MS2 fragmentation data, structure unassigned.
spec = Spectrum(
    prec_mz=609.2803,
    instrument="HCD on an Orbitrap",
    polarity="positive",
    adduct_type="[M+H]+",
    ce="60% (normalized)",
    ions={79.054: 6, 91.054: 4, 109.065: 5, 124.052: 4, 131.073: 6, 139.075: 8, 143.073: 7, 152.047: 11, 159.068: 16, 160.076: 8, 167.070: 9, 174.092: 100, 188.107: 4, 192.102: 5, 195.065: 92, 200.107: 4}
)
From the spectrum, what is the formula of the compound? C33H40N2O9
Structure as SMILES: COC(=O)C1C2CC3c4[nH]c5cc(OC)ccc5c4CCN3CC2CC(OC(=O)c2cc(OC)c(OC)c(OC)c2)C1OC
Identified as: reserpine
